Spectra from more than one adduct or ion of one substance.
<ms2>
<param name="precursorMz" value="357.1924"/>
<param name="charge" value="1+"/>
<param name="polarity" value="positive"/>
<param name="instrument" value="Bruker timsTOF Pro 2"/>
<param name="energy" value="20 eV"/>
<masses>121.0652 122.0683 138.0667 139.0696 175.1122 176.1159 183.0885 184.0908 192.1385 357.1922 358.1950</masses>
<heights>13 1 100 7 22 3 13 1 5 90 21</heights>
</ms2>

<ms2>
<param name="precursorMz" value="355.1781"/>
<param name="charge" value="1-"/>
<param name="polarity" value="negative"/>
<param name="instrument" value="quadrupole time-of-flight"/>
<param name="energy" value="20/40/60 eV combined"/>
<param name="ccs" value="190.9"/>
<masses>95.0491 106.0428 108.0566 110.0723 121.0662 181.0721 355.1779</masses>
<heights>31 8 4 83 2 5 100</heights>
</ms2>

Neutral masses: 356.1851 from 357.1924 as [M+H]+; 356.1854 from 355.1781 as [M-H]-.
1. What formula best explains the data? C19H24N4O3
2. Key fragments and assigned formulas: from the [M+H]+ precursor, 192.1385 C12H18NO+; 183.0885 C7H11N4O2+; 175.1122 C12H15O+; 138.0667 C6H8N3O+; 121.0652 C8H9O+
3. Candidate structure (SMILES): COc1cccc(CC(NC(=O)C(=O)Nc2cc(C)nn2C)C2CC2)c1
